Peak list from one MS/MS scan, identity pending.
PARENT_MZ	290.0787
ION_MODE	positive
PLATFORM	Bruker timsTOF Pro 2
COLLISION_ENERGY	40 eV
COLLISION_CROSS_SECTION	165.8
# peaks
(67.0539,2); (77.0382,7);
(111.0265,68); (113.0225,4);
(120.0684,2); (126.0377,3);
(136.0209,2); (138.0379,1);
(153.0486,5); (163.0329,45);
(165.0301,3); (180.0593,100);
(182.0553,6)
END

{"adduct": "[M+H]+", "neutral_mass": "289.0707", "precursor_ion": "C14H16N3S2+", "formula": "C14H15N3S2", "rdbe": "9", "groups": "aniline nitrogen; thiophene; pyrimidine", "smiles": "c12c(NC(C)c3cccs3)ncnc1sc(C)c2C"}
